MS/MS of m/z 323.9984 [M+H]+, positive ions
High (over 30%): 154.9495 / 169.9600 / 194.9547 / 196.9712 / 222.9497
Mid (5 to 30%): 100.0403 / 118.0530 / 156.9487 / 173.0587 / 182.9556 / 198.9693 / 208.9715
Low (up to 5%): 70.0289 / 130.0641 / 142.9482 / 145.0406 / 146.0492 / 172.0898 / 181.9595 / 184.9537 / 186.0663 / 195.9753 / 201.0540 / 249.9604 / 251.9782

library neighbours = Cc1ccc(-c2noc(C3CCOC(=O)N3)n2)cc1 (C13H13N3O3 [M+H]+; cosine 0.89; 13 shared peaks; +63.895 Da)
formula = C12H10BrN3O3
smiles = O=C1NC(c2nc(-c3ccc(Br)cc3)no2)CCO1
instrument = Bruker timsTOF Pro 2
collision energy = 40 eV
ccs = 172.9
